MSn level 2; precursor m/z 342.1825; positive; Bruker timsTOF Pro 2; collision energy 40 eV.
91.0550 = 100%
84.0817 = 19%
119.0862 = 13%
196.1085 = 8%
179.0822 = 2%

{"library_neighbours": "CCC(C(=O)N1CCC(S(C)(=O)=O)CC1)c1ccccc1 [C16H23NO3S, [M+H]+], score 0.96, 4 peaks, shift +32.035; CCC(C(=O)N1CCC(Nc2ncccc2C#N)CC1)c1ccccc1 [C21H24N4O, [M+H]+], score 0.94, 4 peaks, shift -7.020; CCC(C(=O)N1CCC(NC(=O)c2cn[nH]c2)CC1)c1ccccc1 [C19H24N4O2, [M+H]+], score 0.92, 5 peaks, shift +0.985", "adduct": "[M+H]+", "neutral_mass": "341.1739", "candidate_formulas": "C16H30ClF2NS (-1.0 ppm), C12H23N9OS (+1.7 ppm), C19H23N3O3 (+3.8 ppm); 40 CHNOPSFCl formulas within 10 ppm", "formula": "C19H23N3O3", "fragments": "196.1085 C9H14N3O2+, 119.0862 C9H11+, 91.0550 C7H7+, 84.0817 C5H10N+", "smiles": "C1CN(C(=O)C(CC)c2ccccc2)CCC1NC(=O)c1ccon1"}
